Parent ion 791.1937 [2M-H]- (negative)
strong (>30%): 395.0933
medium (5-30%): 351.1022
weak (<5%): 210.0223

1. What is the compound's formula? C17H18ClFN4O4
2. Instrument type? Bruker timsTOF Pro 2
3. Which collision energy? 40 eV
4. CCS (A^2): 271.6
